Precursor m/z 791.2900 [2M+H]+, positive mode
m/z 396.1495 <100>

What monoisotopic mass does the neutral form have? 395.1416. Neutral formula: C20H21N5O2S. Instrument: Bruker timsTOF Pro 2. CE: 20 eV. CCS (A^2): 256.3.
